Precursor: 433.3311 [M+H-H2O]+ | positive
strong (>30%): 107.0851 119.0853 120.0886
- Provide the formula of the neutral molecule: C27H46O5
- Give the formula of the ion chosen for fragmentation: C27H45O4+
- Fragment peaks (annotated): 119.0853 C9H11+; 107.0851 C8H11+
- Product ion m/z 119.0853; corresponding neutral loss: C18H34O4
- Calc. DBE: 5
- What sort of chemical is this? Bile acids, alcohols and derivatives
- Functional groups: carboxylic acid; alcohol; steroid-type tetracycle
- Putative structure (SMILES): OC(=O)C(C)CC(C)C1CCC2C3C(O)C(CC)C4CC(O)CCC4(C)C3CC(O)C12C
- MS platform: Orbitrap ID-X
- Energy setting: merged NCE 20/45/60
